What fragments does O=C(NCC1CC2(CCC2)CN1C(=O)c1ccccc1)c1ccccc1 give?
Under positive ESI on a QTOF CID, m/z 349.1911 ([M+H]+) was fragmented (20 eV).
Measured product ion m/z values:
227.155, 1000 | 349.191, 544 | 228.139, 240 | 124.113, 187 | 105.034, 110 | 107.086, 107 | 122.060, 84 | 229.147, 62 | 331.180, 45
